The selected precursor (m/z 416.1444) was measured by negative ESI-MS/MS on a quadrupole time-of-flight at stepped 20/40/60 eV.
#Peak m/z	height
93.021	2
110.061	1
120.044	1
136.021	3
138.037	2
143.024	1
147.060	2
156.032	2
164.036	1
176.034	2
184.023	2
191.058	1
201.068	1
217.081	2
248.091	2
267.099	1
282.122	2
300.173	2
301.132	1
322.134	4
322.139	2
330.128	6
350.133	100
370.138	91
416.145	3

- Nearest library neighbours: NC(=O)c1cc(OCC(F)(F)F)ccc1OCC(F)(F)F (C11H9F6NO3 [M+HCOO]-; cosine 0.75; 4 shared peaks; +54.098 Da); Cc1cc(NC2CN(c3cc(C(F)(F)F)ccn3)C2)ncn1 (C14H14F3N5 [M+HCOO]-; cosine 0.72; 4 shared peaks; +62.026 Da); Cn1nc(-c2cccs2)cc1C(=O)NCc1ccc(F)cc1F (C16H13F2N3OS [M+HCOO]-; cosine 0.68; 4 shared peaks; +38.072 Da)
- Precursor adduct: [M+HCOO]-
- Formula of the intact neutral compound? C17H20F3N3O3
- What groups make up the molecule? amide; pyridine; piperidine; trifluoromethyl
- Structure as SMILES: O=C(NC1CC1)C1CCCN(C(=O)c2ccc(OCC(F)(F)F)cn2)C1
